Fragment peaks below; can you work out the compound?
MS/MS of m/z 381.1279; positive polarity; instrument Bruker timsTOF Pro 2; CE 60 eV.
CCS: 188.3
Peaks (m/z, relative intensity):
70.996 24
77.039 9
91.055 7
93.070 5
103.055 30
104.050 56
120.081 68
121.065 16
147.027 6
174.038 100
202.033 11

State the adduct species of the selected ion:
[M+H]+
Monoisotopic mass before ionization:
380.1195
Precursor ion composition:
C21H21N2O3S+
Determine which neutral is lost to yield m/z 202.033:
C10H13NO2
Which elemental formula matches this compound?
C21H20N2O3S
Give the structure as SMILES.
COC(=O)C(Cc1ccccc1)NC(=O)Cc1csc(-c2ccccc2)n1
